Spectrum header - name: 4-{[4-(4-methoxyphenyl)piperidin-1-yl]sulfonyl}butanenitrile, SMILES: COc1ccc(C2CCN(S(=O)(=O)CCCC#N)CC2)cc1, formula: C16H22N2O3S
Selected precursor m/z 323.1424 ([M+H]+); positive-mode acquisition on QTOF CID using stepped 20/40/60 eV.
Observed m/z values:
strong (>30%): 215.0856 [C9H15N2O2S+] 161.0386 83.0728 [C5H9N+] 82.0652 [C5H8N+]
medium (5-30%): 323.1422 [C16H23N2O3S+] 259.1810 217.0821 191.1309 [C12H17NO+] 190.1229 [C12H16NO+] 151.1236 147.0811 [C10H11O+] 109.0647 [C7H9O+] 84.0805 [C5H10N+] 68.0495 [C4H6N+]
weak (<5%): 176.1073 [C11H14NO+] 163.0345
CCS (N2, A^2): 175.3
